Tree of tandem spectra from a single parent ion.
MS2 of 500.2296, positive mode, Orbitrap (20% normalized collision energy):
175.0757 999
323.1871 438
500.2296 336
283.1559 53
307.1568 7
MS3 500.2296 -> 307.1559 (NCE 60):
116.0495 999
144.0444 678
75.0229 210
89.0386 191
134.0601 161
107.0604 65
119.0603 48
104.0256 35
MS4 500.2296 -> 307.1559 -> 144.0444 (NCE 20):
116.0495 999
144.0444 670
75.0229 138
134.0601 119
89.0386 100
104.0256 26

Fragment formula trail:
C28H30N5O4+ -(C10H11NO3)-> C18H19N4O+ -(C9H13N3)-> C9H6NO+
Q: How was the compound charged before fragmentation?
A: [M+H]+
Q: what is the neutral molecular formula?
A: C28H29N5O4
Q: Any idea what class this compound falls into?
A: Diazinanes / Piperazines
Q: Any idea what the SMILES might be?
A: COc1cccc2c1OC1(C)CC2NC(=O)N1c1cccc(C(=O)N2CCN(c3ccccn3)CC2)c1
